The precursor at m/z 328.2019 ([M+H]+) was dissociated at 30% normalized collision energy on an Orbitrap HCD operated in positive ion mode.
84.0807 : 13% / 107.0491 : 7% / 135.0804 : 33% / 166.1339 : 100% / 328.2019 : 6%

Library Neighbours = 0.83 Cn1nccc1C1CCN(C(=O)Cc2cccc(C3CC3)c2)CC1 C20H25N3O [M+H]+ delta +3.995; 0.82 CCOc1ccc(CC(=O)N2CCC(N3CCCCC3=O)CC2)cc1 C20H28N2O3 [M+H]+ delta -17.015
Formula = C19H25N3O2
Fragments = 166.1339 C9H16N3+, 135.0804 C9H11O+, 107.0491 C7H7O+, 84.0807 C5H10N+
Diagnostic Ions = 107.0491 = hydroxybenzyl; 84.0807 = tetrahydropyridinium (piperidine type)
Smiles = c1cc(OCC)ccc1CC(=O)N1CCC(c2ccnn2C)CC1
